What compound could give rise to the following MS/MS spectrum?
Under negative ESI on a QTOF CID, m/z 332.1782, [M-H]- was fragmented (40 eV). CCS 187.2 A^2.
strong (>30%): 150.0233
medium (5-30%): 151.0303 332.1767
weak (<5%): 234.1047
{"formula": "C18H24FN3O2", "smiles": "CCC(CC)C(=O)N1CCC(Nc2nc3cc(F)ccc3o2)CC1", "name": "2-ethyl-1-{4-[(5-fluoro-1,3-benzoxazol-2-yl)amino]piperidin-1-yl}butan-1-one"}
